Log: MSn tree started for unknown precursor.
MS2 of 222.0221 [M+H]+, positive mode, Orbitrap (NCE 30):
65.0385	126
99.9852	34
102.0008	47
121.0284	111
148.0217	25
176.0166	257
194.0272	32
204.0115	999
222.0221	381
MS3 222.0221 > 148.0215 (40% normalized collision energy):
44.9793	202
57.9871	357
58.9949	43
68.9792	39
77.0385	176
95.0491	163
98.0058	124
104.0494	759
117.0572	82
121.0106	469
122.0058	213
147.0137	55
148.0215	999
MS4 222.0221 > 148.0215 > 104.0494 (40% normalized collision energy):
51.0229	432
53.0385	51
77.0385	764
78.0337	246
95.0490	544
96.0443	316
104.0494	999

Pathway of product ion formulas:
C10H8NO3S+ -(C2H2O3)-> C8H6NS+ -(CS)-> C7H6N+
Q: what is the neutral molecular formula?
C10H7NO3S
Structure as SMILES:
OC(=O)c1cccc(Oc2nccs2)c1
